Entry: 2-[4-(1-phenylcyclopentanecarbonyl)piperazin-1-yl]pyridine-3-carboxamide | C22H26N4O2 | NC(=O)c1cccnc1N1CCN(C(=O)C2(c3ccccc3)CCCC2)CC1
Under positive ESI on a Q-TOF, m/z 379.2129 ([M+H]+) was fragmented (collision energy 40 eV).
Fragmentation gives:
mz	height	annotation
91.055	59	C7H7+
135.056	3	C7H7N2O+
145.102	100	C11H13+
190.098	14	C10H12N3O+
207.125	3	C10H15N4O+
Ion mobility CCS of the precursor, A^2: 191.6
